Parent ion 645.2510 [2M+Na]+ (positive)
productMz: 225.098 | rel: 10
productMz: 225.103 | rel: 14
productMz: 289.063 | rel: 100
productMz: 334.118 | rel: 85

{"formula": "C14H21N3O3S", "precursor_ion": "C28H42N6NaO6S2+", "smiles": "CN(C)S(=O)(=O)NCc1ccc(CN2CCCC2=O)cc1", "name": "1-[(4-{[(dimethylsulfamoyl)amino]methyl}phenyl)methyl]pyrrolidin-2-one", "instrument": "Bruker timsTOF Pro 2", "collision_energy": "60 eV", "ccs": "227.0"}
